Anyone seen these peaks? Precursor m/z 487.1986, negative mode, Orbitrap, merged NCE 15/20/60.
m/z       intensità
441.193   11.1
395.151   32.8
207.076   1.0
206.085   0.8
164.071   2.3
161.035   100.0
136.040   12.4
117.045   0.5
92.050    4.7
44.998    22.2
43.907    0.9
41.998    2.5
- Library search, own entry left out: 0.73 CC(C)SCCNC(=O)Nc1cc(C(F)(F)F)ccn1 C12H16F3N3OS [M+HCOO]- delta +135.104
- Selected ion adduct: [M+HCOO]-
- Composition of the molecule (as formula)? C26H26N4O3
- Structure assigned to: ETHYL 2-({[2-(1-METHYL-1H-INDOL-3-YL)-2-(PYRIDIN-3-YL)ETHYL]CARBAMOYL}AMINO)BENZOATE
- Tentative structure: CCOC(=O)c1ccccc1NC(=O)NCC(c1cccnc1)c1cn(C)c2ccccc12
